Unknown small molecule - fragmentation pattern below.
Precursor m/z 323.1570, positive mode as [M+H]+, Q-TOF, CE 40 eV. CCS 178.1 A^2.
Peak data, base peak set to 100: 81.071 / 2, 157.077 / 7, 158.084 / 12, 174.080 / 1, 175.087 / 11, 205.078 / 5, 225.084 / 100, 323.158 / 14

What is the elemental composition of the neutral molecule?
C17H20F2N2O2
Structure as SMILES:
C1CC(Nc2cc(C)nc3ccc(OC(F)F)cc23)CCC1O
